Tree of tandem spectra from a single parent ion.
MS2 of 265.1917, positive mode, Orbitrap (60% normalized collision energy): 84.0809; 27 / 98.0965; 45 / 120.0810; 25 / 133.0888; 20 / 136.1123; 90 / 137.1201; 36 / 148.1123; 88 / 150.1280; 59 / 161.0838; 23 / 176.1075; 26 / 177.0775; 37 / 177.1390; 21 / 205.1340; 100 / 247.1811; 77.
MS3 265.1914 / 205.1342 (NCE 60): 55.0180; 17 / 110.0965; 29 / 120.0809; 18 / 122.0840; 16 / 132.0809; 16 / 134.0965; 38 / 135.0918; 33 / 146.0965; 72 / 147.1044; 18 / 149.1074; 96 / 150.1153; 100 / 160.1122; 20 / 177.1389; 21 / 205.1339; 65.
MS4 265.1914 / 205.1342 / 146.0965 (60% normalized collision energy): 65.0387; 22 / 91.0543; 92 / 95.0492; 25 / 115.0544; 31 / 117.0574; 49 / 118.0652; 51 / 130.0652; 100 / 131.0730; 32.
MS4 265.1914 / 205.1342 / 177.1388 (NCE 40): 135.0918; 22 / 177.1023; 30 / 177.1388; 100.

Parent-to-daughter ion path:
C15H25N2O2+, minus C3H8O gives C12H17N2O+, minus C2H5NO gives C10H12N+
C15H25N2O2+, minus C3H8O gives C12H17N2O+, minus CO gives C11H17N2+
{"adduct": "[M+H]+", "formula": "C15H24N2O2", "class": "Matrine alkaloids", "smiles": "O=C1CCCC2C3CCC[N+]4([O-])CCCC(CN12)C34", "name": "Oxymatrine"}
